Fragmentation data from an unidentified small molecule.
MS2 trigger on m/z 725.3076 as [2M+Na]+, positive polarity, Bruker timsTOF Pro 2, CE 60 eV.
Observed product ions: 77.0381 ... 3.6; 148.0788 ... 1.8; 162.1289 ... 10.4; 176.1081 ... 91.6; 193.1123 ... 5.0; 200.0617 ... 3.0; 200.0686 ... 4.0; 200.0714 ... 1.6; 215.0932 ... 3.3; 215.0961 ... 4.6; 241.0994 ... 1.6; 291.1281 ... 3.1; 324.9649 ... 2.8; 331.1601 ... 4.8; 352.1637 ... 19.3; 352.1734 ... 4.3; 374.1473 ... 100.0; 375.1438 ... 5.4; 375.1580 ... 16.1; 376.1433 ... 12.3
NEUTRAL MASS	351.1583
PRECURSOR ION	C40H42N6NaO6+
FRAGMENTS	374.1473 C20H21N3NaO3+, 200.0686 C10H11NNaO2+, 176.1081 C11H14NO+, 162.1289 C11H16N+, 77.0381 C6H5+
DIAGNOSTIC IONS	77.0381 = phenyl
FORMULA	C20H21N3O3
RDBE	12
GROUPS	ester, aniline nitrogen, benzene ring
SMILES	CCN(CC)c1ccc(C(=O)OCc2nnc(-c3ccccc3)o2)cc1
NAME	(5-phenyl-1,3,4-oxadiazol-2-yl)methyl 4-(diethylamino)benzoate
